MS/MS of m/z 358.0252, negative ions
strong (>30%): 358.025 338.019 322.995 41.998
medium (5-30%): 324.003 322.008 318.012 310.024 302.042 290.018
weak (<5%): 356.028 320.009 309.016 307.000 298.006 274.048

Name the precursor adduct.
[M-H]-
Neutral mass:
359.0336
Formula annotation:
C16H10ClF4NO2
Class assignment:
Indolines
Which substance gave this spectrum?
Flindokalner
Report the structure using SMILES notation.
COc1ccc(Cl)cc1C1(F)C(=O)Nc2cc(C(F)(F)F)ccc21
Instrument:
Orbitrap ID-X
CE:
NCE 30%
